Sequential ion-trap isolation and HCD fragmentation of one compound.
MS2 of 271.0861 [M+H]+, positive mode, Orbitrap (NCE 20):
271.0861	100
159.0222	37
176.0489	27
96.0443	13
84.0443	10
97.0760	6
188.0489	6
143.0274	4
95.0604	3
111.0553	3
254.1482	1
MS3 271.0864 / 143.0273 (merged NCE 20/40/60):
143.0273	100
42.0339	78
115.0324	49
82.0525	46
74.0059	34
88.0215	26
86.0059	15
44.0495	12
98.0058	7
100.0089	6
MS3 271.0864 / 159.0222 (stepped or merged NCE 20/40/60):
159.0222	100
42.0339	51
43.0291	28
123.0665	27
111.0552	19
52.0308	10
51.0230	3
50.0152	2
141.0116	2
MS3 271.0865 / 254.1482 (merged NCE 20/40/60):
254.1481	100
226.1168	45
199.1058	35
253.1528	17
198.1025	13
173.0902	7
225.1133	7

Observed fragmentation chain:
C10H15N4O3S+, minus C5H8N2O2 gives C5H7N2OS+
C10H15N4O3S+, minus C5H8N2O gives C5H7N2O2S+
Anyone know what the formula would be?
C10H14N4O3S
Which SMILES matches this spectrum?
Cn1cc(S(=O)(=O)NCc2ocnc2C)c(C)n1
